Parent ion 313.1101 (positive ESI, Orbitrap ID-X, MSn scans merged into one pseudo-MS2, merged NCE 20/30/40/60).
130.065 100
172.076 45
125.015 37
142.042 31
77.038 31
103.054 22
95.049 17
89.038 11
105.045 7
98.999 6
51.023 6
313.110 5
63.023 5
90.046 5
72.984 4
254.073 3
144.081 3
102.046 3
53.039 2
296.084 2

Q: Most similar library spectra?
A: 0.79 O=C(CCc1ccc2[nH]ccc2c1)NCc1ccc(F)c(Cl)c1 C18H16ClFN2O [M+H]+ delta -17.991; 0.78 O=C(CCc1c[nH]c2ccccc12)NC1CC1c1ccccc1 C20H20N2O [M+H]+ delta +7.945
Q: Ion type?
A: [M+H]+
Q: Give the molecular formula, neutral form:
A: C18H17ClN2O
Q: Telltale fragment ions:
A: 125.015 = chlorobenzyl; 77.038 = phenyl
Q: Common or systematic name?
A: N-[(3-CHLOROPHENYL)METHYL]-3-(1H-INDOL-6-YL)PROPANAMIDE
Q: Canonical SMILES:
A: O=C(CCc1ccc2cc[nH]c2c1)NCc1cccc(Cl)c1
